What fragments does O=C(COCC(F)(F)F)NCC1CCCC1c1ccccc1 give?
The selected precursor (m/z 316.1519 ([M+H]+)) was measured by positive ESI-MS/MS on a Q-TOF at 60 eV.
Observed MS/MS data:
Abundant (over 30%): 91.055
Less abundant (5 to 30%): 115.055 / 117.071 / 113.021 / 79.055 / 81.071
Low abundance (up to 5%): 77.039
